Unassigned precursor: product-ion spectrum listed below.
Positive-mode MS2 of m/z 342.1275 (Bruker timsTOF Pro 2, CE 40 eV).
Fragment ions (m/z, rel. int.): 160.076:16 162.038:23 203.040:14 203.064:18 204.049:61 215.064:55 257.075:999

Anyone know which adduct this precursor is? [M+H]+. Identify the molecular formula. C18H19N3O2S. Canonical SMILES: c1(-c2csc(CCN3CCCC3=O)n2)ccc2c(c1)CCC(=O)N2. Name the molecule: 6-{2-[2-(2-oxopyrrolidin-1-yl)ethyl]-1,3-thiazol-4-yl}-1,2,3,4-tetrahydroquinolin-2-one.
